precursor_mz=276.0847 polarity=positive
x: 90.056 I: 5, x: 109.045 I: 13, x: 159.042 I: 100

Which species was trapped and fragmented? [M+H]+
What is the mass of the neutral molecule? 275.0769
Provide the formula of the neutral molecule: C12H12F3NO3
Can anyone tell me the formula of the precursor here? C12H13F3NO3+
Sum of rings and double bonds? 6
Compound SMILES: C(=O)(Cc1ccc(C(F)(F)F)cc1)NCC(=O)OC
Which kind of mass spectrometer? Bruker timsTOF Pro 2
Energy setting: 40 eV
CCS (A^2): 159.4
